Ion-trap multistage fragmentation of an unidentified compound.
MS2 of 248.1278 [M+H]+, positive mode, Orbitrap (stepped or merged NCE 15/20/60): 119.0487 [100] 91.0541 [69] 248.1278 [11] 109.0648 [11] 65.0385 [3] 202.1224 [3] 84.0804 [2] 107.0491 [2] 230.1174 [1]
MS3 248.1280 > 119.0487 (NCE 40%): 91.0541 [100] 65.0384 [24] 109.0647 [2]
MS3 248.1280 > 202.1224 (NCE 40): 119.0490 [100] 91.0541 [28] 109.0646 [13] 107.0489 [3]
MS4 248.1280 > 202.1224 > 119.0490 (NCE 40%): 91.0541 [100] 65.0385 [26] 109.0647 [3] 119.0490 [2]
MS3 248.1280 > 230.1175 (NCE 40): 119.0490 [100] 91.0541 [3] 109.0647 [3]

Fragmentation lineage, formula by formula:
C14H18NO3+ -(C6H11NO2)-> C8H7O+
C14H18NO3+ -(CH2O2)-> C13H16NO+ -(C5H9N)-> C8H7O+
C14H18NO3+ -(H2O)-> C14H16NO2+
What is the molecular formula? C14H17NO3
Name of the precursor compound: 1-(2-METHYLBENZOYL)PIPERIDINE-2-CARBOXYLIC ACID
Report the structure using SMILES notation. Cc1ccccc1C(=O)N1CCCCC1C(=O)O
